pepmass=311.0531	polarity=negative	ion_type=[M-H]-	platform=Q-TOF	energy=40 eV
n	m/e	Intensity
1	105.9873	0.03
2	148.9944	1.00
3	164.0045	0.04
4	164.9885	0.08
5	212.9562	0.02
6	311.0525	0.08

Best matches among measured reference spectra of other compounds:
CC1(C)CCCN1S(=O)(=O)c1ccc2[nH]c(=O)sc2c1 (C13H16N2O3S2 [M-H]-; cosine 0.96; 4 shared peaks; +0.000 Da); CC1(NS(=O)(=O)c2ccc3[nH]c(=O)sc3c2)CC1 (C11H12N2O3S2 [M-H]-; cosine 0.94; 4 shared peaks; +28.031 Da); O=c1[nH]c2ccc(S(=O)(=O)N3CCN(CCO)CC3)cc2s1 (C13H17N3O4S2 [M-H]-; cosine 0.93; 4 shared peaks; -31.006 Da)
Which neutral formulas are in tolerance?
C13H16N2O3S2 (+0.5 ppm), C8H17ClN6OS2 (+3.2 ppm), C7H14Cl2N8O2 (-4.2 ppm); 77 CHNOPSFCl formulas within 10 ppm
Based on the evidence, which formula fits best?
C13H16N2O3S2
Putative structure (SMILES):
CCC1(CNS(=O)(=O)c2ccc3[nH]c(=O)sc3c2)CC1
